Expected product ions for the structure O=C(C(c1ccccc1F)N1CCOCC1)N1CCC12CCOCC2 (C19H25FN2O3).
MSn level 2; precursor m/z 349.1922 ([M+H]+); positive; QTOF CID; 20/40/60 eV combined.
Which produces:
w (<5%): 150.073 / 251.120
m (5-30%): 123.062 / 109.046 / 103.055
s (>30%): 194.099 / 349.193
CCS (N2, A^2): 181.2
